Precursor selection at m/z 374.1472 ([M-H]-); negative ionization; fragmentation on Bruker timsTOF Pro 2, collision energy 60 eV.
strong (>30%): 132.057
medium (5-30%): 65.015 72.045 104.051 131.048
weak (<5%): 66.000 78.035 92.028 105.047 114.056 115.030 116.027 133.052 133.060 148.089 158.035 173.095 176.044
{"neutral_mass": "375.1543", "precursor_ion": "C17H20N5O5-", "fragments": "158.035 C8H4N3O-; 132.057 C7H6N3-; 115.030 C7H3N2-; 104.051 C7H6N-; 72.045 C3H6NO-", "formula": "C17H21N5O5", "rdbe": "10", "groups": "carboxylic acid, amide, morpholine, pyrazole, pyrimidine", "smiles": "CC(=O)N(CC(=O)O)CC1CN(C(=O)c2cnn3ccc(C)nc23)CCO1"}
